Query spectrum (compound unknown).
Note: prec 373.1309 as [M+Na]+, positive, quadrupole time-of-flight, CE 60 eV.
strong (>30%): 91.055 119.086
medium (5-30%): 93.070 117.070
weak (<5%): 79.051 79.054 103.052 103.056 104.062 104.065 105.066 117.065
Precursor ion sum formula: C16H22N4NaO3S+. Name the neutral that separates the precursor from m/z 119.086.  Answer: C7H11N4NaO3S. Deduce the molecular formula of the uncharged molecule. C16H22N4O3S. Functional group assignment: methoxy, sulfonamide, benzene ring, pyrrolidine. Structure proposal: COC1CN(S(=O)(=O)Cc2c(C)cccc2C)CC1c1c[nH]nn1.
